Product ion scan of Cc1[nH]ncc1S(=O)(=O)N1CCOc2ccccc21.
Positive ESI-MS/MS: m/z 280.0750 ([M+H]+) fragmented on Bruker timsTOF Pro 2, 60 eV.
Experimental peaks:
77.039  15 C6H5+; 78.034  8 C5H4N+; 79.054  64 C6H7+; 80.050  12 C5H6N+
81.045  100 C4H5N2+; 82.053  50 C4H6N2+; 83.061  67 C4H7N2+; 89.037  20 C7H5+
92.051  11 C6H6N+; 93.034  8 C6H5O+; 93.045  14; 106.066  8 C7H8N+
107.067  23; 120.045  85 C7H6NO+; 130.066  15; 134.062  21
147.022  7 C4H7N2O2S+; 157.078  17
